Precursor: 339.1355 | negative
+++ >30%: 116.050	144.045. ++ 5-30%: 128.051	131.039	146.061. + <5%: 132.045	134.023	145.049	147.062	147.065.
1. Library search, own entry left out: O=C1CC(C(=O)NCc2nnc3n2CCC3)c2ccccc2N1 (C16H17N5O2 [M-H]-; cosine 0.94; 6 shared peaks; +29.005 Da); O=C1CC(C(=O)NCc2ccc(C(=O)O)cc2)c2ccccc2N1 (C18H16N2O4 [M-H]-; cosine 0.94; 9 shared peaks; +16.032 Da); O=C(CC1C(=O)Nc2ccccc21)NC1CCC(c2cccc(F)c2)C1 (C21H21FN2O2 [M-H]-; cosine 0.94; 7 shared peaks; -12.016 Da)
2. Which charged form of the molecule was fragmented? [M-H]-
3. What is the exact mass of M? 340.1423
4. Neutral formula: C19H20N2O4
5. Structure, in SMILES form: COc1ccc(CNC(=O)C2CC(=O)Nc3ccccc32)c(OC)c1
6. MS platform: Bruker timsTOF Pro 2
7. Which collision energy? 60 eV
8. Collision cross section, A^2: 181.3
